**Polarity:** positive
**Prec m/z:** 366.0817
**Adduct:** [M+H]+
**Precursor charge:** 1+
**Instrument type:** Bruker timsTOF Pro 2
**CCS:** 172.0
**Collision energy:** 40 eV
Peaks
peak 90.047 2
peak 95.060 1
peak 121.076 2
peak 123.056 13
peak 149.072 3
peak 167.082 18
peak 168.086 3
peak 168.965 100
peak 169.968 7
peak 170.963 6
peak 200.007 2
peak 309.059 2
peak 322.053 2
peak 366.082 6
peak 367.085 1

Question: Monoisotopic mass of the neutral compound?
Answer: 365.0739
Question: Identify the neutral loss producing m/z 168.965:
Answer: C9H15N3O2
Question: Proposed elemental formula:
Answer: C16H20BrN3O2
Question: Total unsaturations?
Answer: 8
Question: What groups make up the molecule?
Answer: amide, alcohol, benzene ring, pyrazole, aryl bromide
Question: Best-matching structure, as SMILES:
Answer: Cc1nn(CCO)c(C)c1C(=O)N(C)Cc1ccccc1Br
